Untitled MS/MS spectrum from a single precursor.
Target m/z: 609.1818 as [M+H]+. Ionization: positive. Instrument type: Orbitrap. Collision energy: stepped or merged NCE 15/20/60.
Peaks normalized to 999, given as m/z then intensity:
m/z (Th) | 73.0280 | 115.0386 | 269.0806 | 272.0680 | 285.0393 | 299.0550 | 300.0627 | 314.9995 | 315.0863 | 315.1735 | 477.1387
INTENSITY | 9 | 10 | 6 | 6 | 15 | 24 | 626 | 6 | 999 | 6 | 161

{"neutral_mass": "608.1741", "precursor_ion": "C28H33O15+", "fragments": "477.1387 C23H25O11+; 315.0863 C17H15O6+; 300.0627 C16H12O6+", "neutral_losses": "C5H8O4 (an anhydropentose) to 477.1387", "formula": "C28H32O15", "rdbe": "13", "class": "Phenylpropanoids and polyketides > Isoflavonoids", "np_class": "Shikimates and Phenylpropanoids > Isoflavonoids > Isoflavones", "groups": "phenol; alcohol; methoxy; glycoside; benzene ring", "smiles": "COc1ccc(-c2coc3cc(OC4OC(COC5OCC(O)C(O)C5O)C(O)C(O)C4O)c(OC)c(O)c3c2=O)cc1", "name": "Kakkalide", "reported_from": "Pueraria montana"}
